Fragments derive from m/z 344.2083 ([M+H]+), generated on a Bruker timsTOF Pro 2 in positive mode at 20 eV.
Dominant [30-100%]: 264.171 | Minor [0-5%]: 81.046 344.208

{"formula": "C18H25N5O2", "precursor_ion": "C18H26N5O2+", "smiles": "CC(C)Cc1cc(C(=O)N2CCN(Cc3cn[nH]c3)CC2)cc(O)n1"}
